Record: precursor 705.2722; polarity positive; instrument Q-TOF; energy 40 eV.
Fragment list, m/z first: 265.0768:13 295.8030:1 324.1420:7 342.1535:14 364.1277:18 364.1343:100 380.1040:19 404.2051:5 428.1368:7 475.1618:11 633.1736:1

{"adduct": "[2M+Na]+", "formula": "C20H20FNO3"}
